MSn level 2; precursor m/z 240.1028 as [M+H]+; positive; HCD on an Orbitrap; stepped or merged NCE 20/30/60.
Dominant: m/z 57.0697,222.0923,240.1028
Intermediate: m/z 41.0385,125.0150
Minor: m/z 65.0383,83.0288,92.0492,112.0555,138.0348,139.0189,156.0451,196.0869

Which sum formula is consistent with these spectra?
C12H14FNO3
Molecular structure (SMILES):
CC(C)(C)C(=O)Nc1ccc(F)c(C(=O)O)c1
